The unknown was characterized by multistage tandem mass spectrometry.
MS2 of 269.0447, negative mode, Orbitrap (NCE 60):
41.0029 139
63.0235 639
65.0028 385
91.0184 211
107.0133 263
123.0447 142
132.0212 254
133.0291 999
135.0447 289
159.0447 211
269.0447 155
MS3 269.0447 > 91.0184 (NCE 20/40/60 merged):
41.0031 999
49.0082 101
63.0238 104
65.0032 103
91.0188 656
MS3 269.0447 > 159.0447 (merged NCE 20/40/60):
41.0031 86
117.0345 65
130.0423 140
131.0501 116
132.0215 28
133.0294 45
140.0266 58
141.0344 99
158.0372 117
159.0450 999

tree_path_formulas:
C15H9O5- -(C9H6O4)-> C6H3O-
ADDUCT: [M-H]-
FORMULA: C15H10O5
NP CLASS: Shikimates and Phenylpropanoids; Isoflavonoids; Isoflavones
SMILES: c1c(O)cc2occ(-c3ccc(O)cc3)c(=O)c2c1O
NAME: genistein
MAIN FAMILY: Fabaceae
